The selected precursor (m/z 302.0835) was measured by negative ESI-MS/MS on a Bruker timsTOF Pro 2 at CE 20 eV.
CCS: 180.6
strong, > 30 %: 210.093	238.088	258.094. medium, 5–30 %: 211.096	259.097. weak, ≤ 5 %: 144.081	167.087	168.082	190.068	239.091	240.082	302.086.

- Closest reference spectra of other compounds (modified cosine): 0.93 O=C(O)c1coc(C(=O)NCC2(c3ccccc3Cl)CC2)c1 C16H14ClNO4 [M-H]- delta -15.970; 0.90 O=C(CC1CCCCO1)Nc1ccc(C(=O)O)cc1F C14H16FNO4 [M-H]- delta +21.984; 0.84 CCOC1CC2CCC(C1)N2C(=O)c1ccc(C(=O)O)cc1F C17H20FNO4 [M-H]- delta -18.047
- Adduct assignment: [M-H]-
- Formulas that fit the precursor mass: C16H14FNO4 (+0.3 ppm), C13H19Cl2N3O (+0.9 ppm), C10H20Cl2FN3O2 (-2.9 ppm), C9H19FNO7P (+8.1 ppm), C14H13F4NO2 (+8.4 ppm); 50 CHNOPSFCl formulas within 10 ppm
- Which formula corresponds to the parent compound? C16H14FNO4
- Identify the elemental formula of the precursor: C16H13FNO4-
- What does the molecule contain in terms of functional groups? carboxylic acid, amide, benzene ring, furan, aryl fluoride
- Known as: 5-({[1-(2-fluorophenyl)cyclopropyl]methyl}carbamoyl)furan-3-carboxylic acid
- Any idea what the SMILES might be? O=C(NCC1(c2ccccc2F)CC1)c1cc(C(=O)O)co1
